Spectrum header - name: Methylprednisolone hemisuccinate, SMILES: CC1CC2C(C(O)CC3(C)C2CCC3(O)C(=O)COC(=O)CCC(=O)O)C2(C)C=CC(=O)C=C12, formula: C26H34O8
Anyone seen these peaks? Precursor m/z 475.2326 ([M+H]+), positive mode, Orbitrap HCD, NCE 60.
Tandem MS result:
55.018 318
73.028 391
91.054 280
101.023 803
105.070 373
107.085 279
119.085 203
121.065 565
133.101 199
135.080 999
159.080 340
161.096 887
185.096 580
209.097 286
211.112 417
223.112 246
